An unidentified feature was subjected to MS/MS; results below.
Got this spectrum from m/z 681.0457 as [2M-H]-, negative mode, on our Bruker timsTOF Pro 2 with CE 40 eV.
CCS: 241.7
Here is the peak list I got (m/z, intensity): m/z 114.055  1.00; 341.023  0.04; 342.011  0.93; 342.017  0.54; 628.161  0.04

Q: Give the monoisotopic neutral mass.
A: 341.0263
Q: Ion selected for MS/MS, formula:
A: C28H31Br2N2O8-
Q: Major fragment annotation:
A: 114.055 C5H8NO2-
Q: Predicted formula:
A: C14H16BrNO4
Q: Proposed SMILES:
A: COc1ccc(Br)c(CC(=O)N(CC(=O)O)C2CC2)c1
